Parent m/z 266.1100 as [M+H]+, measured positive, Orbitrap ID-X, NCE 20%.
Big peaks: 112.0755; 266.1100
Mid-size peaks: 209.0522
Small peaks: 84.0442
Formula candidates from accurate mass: C13H13F2N3O (+0.2 ppm), C15H17ClFN (-2.4 ppm), C8H11N9O2 (-3.2 ppm), C10H14F3N3O2 (-4.1 ppm), C16H12FN3 (+4.5 ppm); 8 CHNOPSFCl formulas within 5 ppm. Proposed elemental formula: C13H13F2N3O. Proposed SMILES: O=C(CCn1cnc2cc(F)c(F)cc21)NC1CC1.
